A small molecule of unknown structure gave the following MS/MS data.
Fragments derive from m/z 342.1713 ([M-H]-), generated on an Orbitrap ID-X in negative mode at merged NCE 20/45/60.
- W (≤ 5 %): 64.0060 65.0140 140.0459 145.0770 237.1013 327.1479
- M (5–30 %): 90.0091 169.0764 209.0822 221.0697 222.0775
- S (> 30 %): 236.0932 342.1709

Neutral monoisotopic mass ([M-H]-): 342.1713 + 1.0073 = 343.1786 Da
Mass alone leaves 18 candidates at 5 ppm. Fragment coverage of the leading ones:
C15H28F3NO2S -2.1 ppm, 76%
C17H26FNO5 -2.7 ppm, 83%
C21H21N5 -3.3 ppm, 96%
Selected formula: C21H21N5 (error -3.3 ppm, RDBE 14).
With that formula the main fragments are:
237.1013 C13H11N5-, loss of C8H9
236.0932 C13H10N5-, loss of C8H10
222.0775 C12H8N5-, loss of C9H12
221.0697 C12H7N5-, loss of C9H13
209.0822 C12H9N4-, loss of C9H11N
Rough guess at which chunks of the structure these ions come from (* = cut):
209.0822 *c1ccc(Cn2ncc3c(*)ncnc32)cc1
Our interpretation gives N-(4-ethylphenyl)-1-(4-methylbenzyl)-1H-pyrazolo[3,4-d]pyrimidin-4-amine (C21H21N5): C(c1ccc(C)cc1)n1ncc2c(Nc3ccc(CC)cc3)ncnc21
